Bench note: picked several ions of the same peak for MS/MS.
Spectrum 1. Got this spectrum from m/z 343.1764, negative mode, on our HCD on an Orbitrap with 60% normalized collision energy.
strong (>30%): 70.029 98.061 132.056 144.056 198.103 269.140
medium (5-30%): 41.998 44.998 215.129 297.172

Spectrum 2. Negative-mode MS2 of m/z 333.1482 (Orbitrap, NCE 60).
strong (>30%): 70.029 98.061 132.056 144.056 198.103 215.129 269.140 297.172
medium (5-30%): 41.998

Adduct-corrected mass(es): 298.1782 from 343.1764 as [M+HCOO]-; 298.1788 from 333.1482 as [M+Cl]-.
Formula: C17H22N4O
Fragments: from the [M+Cl]- precursor, 269.140 C15H17N4O-; 215.129 C12H15N4-; 132.056 C7H6N3-; 98.061 C5H8NO-; 70.029 C3H4NO-
Smiles: O=C(NC1CCN(c2nc3ccccc3[nH]2)CC1)C1CCC1
